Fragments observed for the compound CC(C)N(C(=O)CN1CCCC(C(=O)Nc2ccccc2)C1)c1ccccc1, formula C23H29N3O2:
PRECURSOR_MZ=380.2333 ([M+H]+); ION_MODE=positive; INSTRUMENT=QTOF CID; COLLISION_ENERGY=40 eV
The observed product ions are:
217.1343: 100 C13H17N2O+
174.0918: 20 C11H12NO+
152.0707: 3 C8H10NO2+
124.0761: 17 C7H10NO+
112.0761: 11 C6H10NO+
106.0654: 11 C7H8N+
96.0812: 3 C6H10N+
84.0809: 7 C5H10N+
